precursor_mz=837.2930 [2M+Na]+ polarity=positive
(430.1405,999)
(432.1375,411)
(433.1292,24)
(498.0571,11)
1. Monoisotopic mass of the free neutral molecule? 407.1513
2. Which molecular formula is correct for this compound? C22H22ClN5O
3. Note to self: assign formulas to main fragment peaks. 430.1405 C22H22ClN5NaO+
4. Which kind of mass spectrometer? Bruker timsTOF Pro 2
5. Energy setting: 40 eV
6. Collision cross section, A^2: 273.7
